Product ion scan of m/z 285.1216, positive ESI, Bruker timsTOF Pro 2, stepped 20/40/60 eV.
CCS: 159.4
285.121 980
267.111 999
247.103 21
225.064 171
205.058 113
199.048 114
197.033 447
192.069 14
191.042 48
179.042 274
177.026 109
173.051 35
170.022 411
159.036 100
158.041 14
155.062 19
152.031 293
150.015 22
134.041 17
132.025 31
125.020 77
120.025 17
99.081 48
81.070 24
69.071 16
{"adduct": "[M+H]+", "candidate_formulas": "C9H21FN4OS2 (+0.9 ppm), C10H21ClN2O5 (+1.5 ppm), C14H15F3N2O (+2.4 ppm), C8H18ClFN6O2 (-7.2 ppm); 32 CHNOPSFCl formulas within 10 ppm", "formula": "C14H15F3N2O", "fragments": "267.111 C14H14F3N2+; 197.033 C9H4F3N2+; 170.022 C8H3F3N+", "groups": "alcohol; aniline nitrogen; nitrile; benzene ring; piperidine; trifluoromethyl", "smiles": "CC1CCN(c2cc(C#N)ccc2C(F)(F)F)CC1O"}
